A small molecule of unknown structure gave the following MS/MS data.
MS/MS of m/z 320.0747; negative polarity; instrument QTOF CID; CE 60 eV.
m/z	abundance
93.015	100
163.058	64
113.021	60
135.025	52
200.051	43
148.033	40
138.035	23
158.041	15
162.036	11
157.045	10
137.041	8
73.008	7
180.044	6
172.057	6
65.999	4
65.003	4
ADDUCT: [M-H]-
NEUTRAL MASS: 321.0813
FRAGMENTS: 162.036 C9H5FNO-, 113.021 C6H3F2-, 93.015 C6H2F-
FORMULA: C16H13F2NO4
GROUPS: carboxylic acid; amide; benzene ring; furan; aryl fluoride
SMILES: O=C(O)c1coc(C(=O)NC2(c3ccc(F)cc3F)CCC2)c1
